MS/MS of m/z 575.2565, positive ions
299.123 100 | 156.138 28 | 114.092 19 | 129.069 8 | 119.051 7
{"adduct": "[2M+Na]+", "formula": "C12H16N6O2", "fragments": "299.123 C12H16N6NaO2+", "name": "N-[(2S,3S)-2-(1-ethyl-1H-pyrazol-5-yl)oxolan-3-yl]-1H-1,2,4-triazole-3-carboxamide", "smiles": "CCn1nccc1C1OCCC1NC(=O)c1nc[nH]n1", "instrument": "Bruker timsTOF Pro 2", "collision_energy": "60 eV", "ccs": "226.3"}
